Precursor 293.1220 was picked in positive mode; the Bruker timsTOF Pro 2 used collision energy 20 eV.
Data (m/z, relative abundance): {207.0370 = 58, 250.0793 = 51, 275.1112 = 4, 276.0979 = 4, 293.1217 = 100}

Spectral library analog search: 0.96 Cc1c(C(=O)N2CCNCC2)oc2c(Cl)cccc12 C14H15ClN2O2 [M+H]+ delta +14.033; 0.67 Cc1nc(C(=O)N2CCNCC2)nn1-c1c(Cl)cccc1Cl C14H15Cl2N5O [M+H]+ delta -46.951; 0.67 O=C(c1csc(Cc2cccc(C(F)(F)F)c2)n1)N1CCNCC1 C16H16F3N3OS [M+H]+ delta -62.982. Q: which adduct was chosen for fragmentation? [M+H]+. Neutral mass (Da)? 292.1136. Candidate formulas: C11H15F3N4O2 (0.0 ppm), C14H14F2N4O (+4.0 ppm), C17H13FN4 (+7.9 ppm); 30 CHNOPSFCl formulas within 10 ppm. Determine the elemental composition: C14H14F2N4O. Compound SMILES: C1CN(C(=O)c2ccn(-c3c(F)cccc3F)n2)CCN1.
